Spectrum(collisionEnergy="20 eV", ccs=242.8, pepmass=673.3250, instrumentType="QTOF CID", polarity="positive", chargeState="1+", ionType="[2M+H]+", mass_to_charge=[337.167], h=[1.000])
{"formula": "C19H20N4O2"}
